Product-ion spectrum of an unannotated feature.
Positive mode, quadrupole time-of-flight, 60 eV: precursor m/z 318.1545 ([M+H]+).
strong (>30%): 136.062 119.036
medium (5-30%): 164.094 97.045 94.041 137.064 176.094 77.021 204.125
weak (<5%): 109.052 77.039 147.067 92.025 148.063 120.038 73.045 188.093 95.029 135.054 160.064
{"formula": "C13H18F3N5O", "smiles": "CCn1cnc2c(NC(C(C)C)C(O)C(F)(F)F)ncnc21", "name": "(2S,3S)-3-[(9-ethyl-9H-purin-6-yl)amino]-1,1,1-trifluoro-4-methylpentan-2-ol"}
